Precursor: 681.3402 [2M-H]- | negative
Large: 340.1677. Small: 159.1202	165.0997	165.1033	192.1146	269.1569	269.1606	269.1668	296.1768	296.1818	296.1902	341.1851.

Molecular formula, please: C19H23N3O3
Ion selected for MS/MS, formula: C38H45N6O6-
Identify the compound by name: 3-[1-(1-methyl-1H-pyrazole-4-carbonyl)piperidin-4-yl]-3-phenylpropanoic acid
Which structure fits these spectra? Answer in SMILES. Cn1cc(C(=O)N2CCC(C(CC(=O)O)c3ccccc3)CC2)cn1
Instrument: Bruker timsTOF Pro 2
Which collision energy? stepped 20/40/60 eV
CCS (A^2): 260.6
